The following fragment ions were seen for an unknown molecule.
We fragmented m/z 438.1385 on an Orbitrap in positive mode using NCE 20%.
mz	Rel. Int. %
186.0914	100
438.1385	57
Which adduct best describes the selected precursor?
[M+H]+
Molecular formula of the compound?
C24H23NO5S
Suggested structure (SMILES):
COC(Cc1ccc(OCCc2nc(-c3ccccc3)oc2C)c2ccsc12)C(=O)O
Substance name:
Aleglitazar
